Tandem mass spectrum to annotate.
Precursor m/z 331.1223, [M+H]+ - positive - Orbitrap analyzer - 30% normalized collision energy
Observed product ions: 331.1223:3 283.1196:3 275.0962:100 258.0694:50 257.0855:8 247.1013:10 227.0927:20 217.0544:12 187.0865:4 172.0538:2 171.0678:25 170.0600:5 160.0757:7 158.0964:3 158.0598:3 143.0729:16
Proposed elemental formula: C16H18N4O2S
Assigned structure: CCC(=O)N1c2ccccc2-c2nnc(SC)nc2OC1CC
